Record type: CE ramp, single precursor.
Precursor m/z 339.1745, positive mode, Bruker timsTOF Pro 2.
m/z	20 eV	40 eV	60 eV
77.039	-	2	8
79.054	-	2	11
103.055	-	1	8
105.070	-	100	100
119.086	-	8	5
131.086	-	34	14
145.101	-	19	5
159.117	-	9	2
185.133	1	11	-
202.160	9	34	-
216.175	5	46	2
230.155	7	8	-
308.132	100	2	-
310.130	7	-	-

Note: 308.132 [C16H22NO3S+] is the top peak at low CE, replaced by 105.070 [C8H9+] once the energy is high.
Note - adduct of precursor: [M+H]+. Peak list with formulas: 308.132 C16H22NO3S+; 216.175 C15H22N+; 202.160 C14H20N+; 185.133 C14H17+; 145.101 C11H13+; 131.086 C10H11+; 105.070 C8H9+; 79.054 C6H7+. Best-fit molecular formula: C17H26N2O3S. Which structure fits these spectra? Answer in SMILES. CNS(=O)(=O)CC(=O)N1CCC(CCc2ccc(C)cc2)CC1.
